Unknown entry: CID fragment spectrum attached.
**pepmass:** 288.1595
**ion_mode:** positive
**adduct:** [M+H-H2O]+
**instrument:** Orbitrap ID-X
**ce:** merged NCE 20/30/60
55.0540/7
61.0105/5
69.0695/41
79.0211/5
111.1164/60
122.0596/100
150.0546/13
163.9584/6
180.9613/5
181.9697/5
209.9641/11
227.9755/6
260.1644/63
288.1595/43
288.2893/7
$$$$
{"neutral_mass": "305.1627", "precursor_ion": "C17H22NO3+", "fragments": "260.1644 C16H22NO2+, 150.0546 C8H8NO2+, 122.0596 C7H8NO+, 111.1164 C8H15+, 69.0695 C5H9+", "neutral_losses": "CO (carbon monoxide) to 260.1644", "formula": "C17H23NO4", "groups": "carboxylic acid; amide; methoxy; benzene ring", "smiles": "COc1ccc(NC(=O)C2CCC(C)(C(=O)O)C2(C)C)cc1"}
